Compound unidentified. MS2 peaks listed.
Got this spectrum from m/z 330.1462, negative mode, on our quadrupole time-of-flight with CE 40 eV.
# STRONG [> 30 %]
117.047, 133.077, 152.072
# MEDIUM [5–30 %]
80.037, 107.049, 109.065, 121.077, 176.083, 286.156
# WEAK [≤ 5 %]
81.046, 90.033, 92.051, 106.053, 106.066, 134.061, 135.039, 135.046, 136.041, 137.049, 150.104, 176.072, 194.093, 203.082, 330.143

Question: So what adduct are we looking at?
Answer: [M-H]-
Question: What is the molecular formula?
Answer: C17H21N3O4
Question: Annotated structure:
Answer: Cc1oc(C)c(C(=O)N2CCCCC2c2[nH]ncc2C(=O)O)c1C
